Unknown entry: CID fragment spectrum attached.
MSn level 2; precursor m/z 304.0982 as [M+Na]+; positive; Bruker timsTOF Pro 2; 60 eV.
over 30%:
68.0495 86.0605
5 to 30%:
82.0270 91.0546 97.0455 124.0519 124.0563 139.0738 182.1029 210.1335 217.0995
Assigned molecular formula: C14H19NO3S
Notes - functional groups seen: amide, benzene ring
Structure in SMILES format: Cc1ccc(S(=O)(=O)CCNC(=O)C2CC2)cc1C
